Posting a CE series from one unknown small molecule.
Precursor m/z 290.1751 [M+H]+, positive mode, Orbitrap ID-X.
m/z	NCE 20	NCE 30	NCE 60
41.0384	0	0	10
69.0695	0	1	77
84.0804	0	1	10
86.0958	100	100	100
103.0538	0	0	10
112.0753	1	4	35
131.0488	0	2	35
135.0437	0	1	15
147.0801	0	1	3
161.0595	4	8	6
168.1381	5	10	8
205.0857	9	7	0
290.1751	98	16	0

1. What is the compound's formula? C17H23NO3
2. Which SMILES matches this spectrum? O=C(CCCCc1ccc2c(c1)OCO2)N1CCCCC1
3. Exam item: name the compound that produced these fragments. Tetrahydropiperine
4. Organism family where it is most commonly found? Piperaceae
